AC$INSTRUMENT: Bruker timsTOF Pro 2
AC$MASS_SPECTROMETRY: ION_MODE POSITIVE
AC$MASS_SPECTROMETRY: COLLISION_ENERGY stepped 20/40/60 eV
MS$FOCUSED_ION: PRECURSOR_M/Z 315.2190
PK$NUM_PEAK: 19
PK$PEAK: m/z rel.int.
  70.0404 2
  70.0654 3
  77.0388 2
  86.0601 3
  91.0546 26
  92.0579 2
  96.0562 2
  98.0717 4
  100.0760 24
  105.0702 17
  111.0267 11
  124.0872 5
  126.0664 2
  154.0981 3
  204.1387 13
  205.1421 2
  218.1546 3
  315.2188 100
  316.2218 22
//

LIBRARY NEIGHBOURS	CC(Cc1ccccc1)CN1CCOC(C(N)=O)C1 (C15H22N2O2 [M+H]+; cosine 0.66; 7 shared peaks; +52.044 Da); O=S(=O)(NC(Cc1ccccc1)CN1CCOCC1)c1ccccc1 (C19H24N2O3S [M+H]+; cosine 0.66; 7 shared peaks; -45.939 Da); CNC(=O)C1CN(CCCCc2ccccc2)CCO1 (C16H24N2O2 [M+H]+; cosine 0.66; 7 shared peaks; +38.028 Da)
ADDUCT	[M+H]+
FORMULA	C18H26N4O
FRAGMENTS	204.1387 C13H18NO+, 124.0872 C6H10N3+, 105.0702 C8H9+, 100.0760 C5H10NO+, 91.0546 C7H7+
SMILES	CCn1cnnc1C1CN(CCC(C)c2ccccc2)CCO1
